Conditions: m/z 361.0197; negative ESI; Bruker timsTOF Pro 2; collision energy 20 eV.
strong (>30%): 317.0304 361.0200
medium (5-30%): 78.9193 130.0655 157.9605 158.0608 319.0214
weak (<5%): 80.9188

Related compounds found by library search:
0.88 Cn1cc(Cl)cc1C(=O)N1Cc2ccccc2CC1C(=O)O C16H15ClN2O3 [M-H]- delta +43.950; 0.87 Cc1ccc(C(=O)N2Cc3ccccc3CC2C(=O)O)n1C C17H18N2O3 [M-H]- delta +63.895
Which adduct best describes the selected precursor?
[M-H]-
Composition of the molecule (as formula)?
C16H15BrN2O3
Major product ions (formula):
317.0304 C15H14BrN2O-, 158.0608 C10H8NO-, 157.9605 C5H5BrN-, 130.0655 C9H8N-, 78.9193 Br-
Losses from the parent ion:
CO2 (carbon dioxide) to 317.0304
double_bond_equivalents:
10
SMILES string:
Cn1cc(Br)cc1C(=O)N1Cc2ccccc2CC1C(=O)O
